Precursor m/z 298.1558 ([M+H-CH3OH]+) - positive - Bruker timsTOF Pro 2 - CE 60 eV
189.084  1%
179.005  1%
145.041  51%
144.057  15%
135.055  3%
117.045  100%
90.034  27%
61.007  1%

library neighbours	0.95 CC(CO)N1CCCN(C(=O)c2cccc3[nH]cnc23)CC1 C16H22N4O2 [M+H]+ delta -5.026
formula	C18H23N3O3
fragments	145.041 C8H5N2O+, 144.057 C8H6N3+, 117.045 C7H5N2+
smiles	COC1CCCC1C1COCCN1C(=O)c1cccc2[nH]cnc12
